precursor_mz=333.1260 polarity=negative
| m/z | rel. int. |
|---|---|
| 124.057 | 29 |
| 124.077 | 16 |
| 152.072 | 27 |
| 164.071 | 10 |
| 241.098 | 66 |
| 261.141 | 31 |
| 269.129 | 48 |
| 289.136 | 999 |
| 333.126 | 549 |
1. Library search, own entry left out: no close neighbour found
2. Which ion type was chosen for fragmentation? [M-H]-
3. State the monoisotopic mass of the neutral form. 334.1329
4. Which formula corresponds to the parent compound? C17H19FN2O4
5. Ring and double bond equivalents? 9
6. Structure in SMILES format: Cc1ccc(F)c(N2CCCC(NC(=O)C3(C(=O)O)CC3)C2=O)c1
7. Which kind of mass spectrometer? Bruker timsTOF Pro 2
8. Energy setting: 20 eV
9. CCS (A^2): 182.8
